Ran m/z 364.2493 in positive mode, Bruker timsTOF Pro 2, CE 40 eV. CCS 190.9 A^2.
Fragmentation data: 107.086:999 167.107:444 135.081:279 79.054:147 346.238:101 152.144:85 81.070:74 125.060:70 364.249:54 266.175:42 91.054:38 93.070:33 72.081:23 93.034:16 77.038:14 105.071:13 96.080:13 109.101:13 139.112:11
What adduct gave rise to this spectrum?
[M+H]+
Monoisotopic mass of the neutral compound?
363.2410
Main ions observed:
167.107 C10H15O2+; 135.081 C9H11O+; 107.086 C8H11+
Identify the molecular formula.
C21H33NO4
Degree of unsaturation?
6
Q: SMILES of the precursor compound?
COC(=O)C12CCC(C(=O)N3CC(C)(C)OC4(CCCC4)C3)(CC1)CC2
